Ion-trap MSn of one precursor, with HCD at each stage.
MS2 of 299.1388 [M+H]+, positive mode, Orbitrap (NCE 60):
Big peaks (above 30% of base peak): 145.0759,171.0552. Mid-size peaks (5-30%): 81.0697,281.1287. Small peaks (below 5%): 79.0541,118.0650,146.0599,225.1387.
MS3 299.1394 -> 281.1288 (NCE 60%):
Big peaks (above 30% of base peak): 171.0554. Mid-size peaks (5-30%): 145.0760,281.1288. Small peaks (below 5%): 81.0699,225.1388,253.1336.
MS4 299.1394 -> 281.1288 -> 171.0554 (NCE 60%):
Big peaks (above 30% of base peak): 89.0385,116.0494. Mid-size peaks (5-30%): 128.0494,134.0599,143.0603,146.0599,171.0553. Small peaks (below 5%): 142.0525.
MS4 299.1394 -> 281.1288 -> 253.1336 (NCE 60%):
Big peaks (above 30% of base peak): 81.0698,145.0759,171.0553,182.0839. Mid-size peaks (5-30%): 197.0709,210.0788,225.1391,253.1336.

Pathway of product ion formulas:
C17H19N2O3+ -(H2O)-> C17H17N2O2+ -(C7H10O)-> C10H7N2O+
C17H19N2O3+ -(H2O)-> C17H17N2O2+ -(CO)-> C16H17N2O+
{"formula": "C17H18N2O3", "smiles": "O=C(O)C1CCCCC1C(=O)Nc1cnc2ccccc2c1"}
